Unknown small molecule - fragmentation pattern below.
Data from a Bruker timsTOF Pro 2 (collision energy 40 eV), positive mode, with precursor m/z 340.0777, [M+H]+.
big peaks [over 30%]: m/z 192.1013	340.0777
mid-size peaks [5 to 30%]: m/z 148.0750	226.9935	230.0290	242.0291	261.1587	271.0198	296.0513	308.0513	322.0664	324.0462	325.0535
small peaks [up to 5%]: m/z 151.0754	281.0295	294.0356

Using [M+H]+, the arithmetic 340.0777 - 1.0073 gives 339.0704 Da for M.
Allowing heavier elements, C13H18BrN5O fits at +2.8 ppm (RDBE 7).
Fragment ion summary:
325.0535 C12H16BrN5O+, loss of a methyl radical (CH3)
324.0462 C12H15BrN5O+, loss of CH4
322.0664 C13H17BrN5+, loss of water (H2O)
308.0513 C12H15BrN5+, loss of CH4O
296.0513 C11H15BrN5+, loss of C2H4O
261.1587 C13H19N5O+, loss of a bromine radical (Br)
230.0290 C8H13BrN3+, loss of C5H6N2O
Answer: C13H18BrN5O, Cc1nc(C(C)C)nc(Nc2cnn(CCO)c2)c1Br
